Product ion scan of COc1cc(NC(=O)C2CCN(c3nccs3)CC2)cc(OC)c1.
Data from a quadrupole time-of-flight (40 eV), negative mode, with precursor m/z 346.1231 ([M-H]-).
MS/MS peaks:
big peaks, 30-100%: 164.0358 [C8H6NO3-], 152.0716 [C8H10NO2-], 137.0485 [C7H7NO2-], 99.0029 [C3H3N2S-]
mid-size peaks, 5-30%: 149.0110, 122.0250, 97.9952 [C3H2N2S-]
small peaks, 0-5%: 234.1157
Ion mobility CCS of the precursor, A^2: 191.2
